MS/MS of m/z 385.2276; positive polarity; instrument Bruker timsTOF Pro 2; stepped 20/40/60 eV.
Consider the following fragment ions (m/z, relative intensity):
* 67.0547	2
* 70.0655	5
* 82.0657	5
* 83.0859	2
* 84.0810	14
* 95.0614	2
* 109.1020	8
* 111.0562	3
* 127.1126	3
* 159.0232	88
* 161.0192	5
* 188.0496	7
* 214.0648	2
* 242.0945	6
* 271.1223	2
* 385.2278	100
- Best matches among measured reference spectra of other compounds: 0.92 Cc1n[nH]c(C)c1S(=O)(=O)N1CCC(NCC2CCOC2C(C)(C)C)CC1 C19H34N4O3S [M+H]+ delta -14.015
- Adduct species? [M+H]+
- Determine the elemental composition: C18H32N4O3S
- Fragment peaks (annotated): 242.0945 C10H16N3O2S+, 109.1020 C8H13+, 84.0810 C5H10N+, 82.0657 C5H8N+, 70.0655 C4H8N+
- Fingerprint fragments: 84.0810 = tetrahydropyridinium (piperidine type)
- Name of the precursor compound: 1-[(3,5-dimethyl-1H-pyrazol-4-yl)sulfonyl]-N-{[(2R,3R)-2-(propan-2-yl)oxolan-3-yl]methyl}piperidin-4-amine
- Elucidated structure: Cc1n[nH]c(C)c1S(=O)(=O)N1CCC(NCC2CCOC2C(C)C)CC1
